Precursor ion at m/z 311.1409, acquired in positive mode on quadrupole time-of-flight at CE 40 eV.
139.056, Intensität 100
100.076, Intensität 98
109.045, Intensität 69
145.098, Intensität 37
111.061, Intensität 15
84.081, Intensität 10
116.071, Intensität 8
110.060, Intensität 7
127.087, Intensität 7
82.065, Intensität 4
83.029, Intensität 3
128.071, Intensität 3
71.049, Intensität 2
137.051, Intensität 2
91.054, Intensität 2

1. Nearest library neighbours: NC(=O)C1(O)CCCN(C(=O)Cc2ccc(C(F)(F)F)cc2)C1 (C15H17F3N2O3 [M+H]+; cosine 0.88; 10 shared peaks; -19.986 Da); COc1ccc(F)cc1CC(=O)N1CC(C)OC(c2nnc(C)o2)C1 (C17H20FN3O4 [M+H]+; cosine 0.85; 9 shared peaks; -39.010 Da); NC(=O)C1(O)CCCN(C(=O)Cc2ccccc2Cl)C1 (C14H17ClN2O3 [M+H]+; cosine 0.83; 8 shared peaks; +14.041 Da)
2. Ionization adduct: [M+H]+
3. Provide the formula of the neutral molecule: C15H19FN2O4
4. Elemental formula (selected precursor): C15H20FN2O4+
5. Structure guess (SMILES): COc1ccc(F)cc1CC(=O)N1CCCC(O)(C(N)=O)C1
